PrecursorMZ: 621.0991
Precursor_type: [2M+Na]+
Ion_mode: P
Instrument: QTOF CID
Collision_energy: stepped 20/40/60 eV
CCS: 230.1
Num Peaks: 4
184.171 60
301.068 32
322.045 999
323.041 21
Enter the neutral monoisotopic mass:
299.0561
Formula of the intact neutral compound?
C13H14ClNO5
What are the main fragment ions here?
322.045 C13H14ClNNaO5+
